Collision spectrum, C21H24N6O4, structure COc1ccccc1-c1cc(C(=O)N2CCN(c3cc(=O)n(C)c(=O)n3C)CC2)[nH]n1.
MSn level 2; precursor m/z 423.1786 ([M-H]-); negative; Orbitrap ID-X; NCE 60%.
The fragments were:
big peaks: 242.092 [C13H12N3O2-]; 227.069; 223.119 [C10H15N4O2-]; 173.071; 154.061; 97.040 [C4H5N2O-]; 66.034 [C4H4N-]; 41.998 [CNO-]
